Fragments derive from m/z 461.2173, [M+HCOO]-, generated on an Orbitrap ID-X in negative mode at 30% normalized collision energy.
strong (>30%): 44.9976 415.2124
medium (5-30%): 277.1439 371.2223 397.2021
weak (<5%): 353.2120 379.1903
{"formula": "C24H32O6", "fragments": "415.2124 C24H31O6-; 397.2021 C24H29O5-; 277.1439 C16H21O4-", "np_class": "Terpenoids > Steroids > Bufadienolides", "smiles": "CC12CCC(O)CC1CCC1C2C(=O)C(O)C2(C)C(c3ccc(=O)oc3)CCC12O", "reported_from": "Bufo gargarizans, Bufo bufo"}
